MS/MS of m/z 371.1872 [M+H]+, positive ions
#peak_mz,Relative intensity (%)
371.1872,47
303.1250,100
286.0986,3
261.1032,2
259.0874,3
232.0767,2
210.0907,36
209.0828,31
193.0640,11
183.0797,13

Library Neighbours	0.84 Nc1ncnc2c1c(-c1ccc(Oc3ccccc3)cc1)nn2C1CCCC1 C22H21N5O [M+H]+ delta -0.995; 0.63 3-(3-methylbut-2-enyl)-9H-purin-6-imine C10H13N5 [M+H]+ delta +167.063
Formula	C23H22N4O
Fragments	303.1250 C18H15N4O+; 259.0874 C17H11N2O+; 209.0828 C12H9N4+
Smiles	Nc1ncnc2c1c(-c1ccc(Oc3ccccc3)cc1)cn2C1CCCC1
Instrument	Orbitrap ID-X
Collision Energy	NCE 20/45/60 merged
